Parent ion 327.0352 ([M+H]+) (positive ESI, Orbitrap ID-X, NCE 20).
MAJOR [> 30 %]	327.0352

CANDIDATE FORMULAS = C17H11ClN2OS (-0.4 ppm), C8H13F3O8S (-1.2 ppm), C15H13ClFO3P (+1.3 ppm), C9H15ClN4O3S2 (+1.6 ppm), C7H11F5N4OS2 (-4.7 ppm); 50 CHNOPSFCl formulas within 5 ppm
FORMULA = C17H11ClN2OS
